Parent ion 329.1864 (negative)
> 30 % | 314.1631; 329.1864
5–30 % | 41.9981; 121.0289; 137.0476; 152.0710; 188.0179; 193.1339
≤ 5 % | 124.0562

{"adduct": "[M-H]-", "formula": "C19H26N2O3", "fragments": "314.1631 C18H22N2O3-; 121.0289 C7H5O2-; 41.9981 CNO-", "diagnostic_ions": "41.9981 = cyanate", "rdbe": "8", "smiles": "COc1ccc(CNC(=O)NC23CC4CC(CC(C4)C2)C3)cc1O", "instrument": "Orbitrap ID-X", "collision_energy": "merged NCE 20/45/60"}
